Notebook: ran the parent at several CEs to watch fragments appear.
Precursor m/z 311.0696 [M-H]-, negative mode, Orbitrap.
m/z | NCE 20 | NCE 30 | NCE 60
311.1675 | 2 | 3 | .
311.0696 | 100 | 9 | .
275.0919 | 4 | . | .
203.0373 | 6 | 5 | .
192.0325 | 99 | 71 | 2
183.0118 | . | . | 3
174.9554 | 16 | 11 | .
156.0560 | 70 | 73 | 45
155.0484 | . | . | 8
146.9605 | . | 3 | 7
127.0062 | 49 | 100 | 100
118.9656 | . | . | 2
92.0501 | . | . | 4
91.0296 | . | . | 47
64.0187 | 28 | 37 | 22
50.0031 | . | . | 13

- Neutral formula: C16H13ClN4O
- Suggested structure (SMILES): Cc1c(C(=O)Nc2ccccc2)cnn1-c1cccnc1Cl
